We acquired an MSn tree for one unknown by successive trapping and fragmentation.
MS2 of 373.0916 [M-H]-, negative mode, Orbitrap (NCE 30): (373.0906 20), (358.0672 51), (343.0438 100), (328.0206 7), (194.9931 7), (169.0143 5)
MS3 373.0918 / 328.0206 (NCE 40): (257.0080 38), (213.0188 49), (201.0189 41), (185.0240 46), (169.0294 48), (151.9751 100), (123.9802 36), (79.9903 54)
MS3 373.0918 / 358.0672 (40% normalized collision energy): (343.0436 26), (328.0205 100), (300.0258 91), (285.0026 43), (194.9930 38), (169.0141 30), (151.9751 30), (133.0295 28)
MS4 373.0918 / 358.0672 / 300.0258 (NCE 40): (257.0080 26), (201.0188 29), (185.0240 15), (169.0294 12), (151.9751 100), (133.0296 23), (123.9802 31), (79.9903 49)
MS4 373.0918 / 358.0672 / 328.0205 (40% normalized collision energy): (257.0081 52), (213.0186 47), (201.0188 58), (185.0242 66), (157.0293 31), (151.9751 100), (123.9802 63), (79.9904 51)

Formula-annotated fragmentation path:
C19H17O8-, minus C3H9 gives C16H8O8-
C19H17O8-, minus CH3 gives C18H14O8-, minus C3H6O gives C15H8O7-
C19H17O8-, minus CH3 gives C18H14O8-, minus C2H6 gives C16H8O8-
Formula	C19H18O8
Class	Phenylpropanoids and polyketides > Flavonoids > O-methylated flavonoids
Np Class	Shikimates and Phenylpropanoids > Flavonoids > Flavones
Smiles	COc1cccc(O)c1-c1cc(=O)c2c(O)c(OC)c(OC)c(OC)c2o1
Name	Skullcapflavone II
